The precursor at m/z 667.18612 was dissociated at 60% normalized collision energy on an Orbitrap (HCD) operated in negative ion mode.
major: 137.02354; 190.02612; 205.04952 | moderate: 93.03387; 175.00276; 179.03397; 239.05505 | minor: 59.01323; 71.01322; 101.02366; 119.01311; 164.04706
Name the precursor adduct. [M-H]-. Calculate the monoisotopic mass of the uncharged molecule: 668.1952. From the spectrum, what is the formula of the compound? C30H36O17. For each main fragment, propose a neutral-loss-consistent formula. 205.04952 C11H9O4-, 190.02612 C10H6O4-, 179.03397 C9H7O4-, 137.02354 C7H5O3-, 93.03387 C6H5O-. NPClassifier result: Shikimates and Phenylpropanoids / Phenylpropanoids (C6-C3) / Cinnamic acids and derivatives. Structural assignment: COc1cc(C=CC(=O)OC2C(O)C(CO)OC2(CO)OC2OC(COC(=O)c3ccc(O)cc3)C(O)C(O)C2O)cc(OC)c1O. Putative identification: Tenuifoliside B. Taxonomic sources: Polygala tenuifolia, Polygala sibirica, Polygala japonica.
